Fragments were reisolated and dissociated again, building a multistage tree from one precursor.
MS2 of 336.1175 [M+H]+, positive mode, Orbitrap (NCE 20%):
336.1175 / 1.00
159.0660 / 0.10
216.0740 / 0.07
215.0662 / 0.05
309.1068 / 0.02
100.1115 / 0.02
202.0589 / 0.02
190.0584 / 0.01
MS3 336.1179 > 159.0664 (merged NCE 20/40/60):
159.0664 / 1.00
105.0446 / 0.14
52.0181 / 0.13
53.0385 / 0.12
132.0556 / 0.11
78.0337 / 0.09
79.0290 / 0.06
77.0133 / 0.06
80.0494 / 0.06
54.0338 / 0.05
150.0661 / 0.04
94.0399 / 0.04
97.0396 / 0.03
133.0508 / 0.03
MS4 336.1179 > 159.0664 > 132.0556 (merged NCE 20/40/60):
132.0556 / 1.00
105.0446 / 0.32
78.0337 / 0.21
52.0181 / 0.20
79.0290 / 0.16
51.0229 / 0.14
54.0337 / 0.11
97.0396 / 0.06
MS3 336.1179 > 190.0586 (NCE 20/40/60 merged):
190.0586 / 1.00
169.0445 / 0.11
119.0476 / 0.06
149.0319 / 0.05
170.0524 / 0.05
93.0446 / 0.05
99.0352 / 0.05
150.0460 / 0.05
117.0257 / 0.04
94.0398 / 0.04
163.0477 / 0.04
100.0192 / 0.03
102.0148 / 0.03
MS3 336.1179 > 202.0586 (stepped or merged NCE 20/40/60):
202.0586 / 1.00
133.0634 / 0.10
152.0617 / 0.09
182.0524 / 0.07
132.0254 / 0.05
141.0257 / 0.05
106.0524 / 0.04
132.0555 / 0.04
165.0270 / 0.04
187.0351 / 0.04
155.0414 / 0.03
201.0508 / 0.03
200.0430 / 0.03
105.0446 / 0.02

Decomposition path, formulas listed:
C14H13F3N7+ -(C6H6F3N3)-> C8H7N4+ -(CHN)-> C7H6N3+
C14H13F3N7+ -(C7H6N4)-> C7H7F3N3+
C14H13F3N7+ -(C6H6N4)-> C8H7F3N3+
formula: C14H12F3N7
smiles: CN(c1nccc(C(F)(F)F)n1)C1CN(c2nccnc2C#N)C1
